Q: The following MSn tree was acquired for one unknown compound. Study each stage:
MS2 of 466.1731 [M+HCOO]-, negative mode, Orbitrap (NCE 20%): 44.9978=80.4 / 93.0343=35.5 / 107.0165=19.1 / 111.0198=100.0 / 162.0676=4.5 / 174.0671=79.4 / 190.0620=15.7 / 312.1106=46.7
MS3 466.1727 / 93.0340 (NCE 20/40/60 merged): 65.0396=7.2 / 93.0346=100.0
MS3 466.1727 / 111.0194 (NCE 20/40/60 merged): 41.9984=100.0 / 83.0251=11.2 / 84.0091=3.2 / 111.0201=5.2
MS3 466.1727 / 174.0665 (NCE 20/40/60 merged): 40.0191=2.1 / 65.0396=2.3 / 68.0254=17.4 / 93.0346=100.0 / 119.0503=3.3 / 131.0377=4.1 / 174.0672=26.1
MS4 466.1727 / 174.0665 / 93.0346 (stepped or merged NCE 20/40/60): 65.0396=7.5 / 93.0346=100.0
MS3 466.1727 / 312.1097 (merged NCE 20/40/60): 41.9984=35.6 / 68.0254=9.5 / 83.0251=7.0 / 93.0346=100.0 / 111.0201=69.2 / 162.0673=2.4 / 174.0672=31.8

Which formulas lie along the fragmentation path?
C23H24N5O6-, minus C17H19N5O5 gives C6H5O-
C23H24N5O6-, minus C19H21N3O4 gives C4H3N2O2-
C23H24N5O6-, minus C14H16N2O5 gives C9H8N3O-, minus C3H3N3 gives C6H5O-
C23H24N5O6-, minus C8H10O3 gives C15H14N5O3-
- Neutral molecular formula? C22H23N5O4
- Assigned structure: O=C(NCC(=O)N1CC(n2cc(COc3ccccc3)nn2)C1)OCc1ccccc1
